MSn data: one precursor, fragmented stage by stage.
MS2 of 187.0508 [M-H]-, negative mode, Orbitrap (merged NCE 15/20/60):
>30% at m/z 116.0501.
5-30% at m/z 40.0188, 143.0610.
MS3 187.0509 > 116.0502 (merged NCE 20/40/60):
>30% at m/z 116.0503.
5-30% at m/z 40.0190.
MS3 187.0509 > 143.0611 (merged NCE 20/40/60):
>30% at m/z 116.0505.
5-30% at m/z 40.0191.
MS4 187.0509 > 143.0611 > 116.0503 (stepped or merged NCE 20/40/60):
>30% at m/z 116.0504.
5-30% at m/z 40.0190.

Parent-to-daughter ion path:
C10H7N2O2- -(CO2)-> C9H7N2- -(CHN)-> C8H6N-
Which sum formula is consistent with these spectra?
C10H8N2O2
What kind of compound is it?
Organoheterocyclic compounds > Azoles
Molecular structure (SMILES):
O=C(O)c1ccnn1-c1ccccc1
Known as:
1-phenyl-1H-pyrazole-5-carboxylic acid
